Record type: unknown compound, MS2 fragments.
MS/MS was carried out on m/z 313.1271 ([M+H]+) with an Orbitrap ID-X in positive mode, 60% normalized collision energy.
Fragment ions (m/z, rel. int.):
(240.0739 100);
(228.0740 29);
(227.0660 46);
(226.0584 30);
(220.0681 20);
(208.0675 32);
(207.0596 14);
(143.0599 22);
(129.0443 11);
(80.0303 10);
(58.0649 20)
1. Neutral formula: C14H15F3N4O
2. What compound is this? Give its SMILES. CCNC(=O)CN(C)c1nc(C(F)(F)F)nc2ccccc12
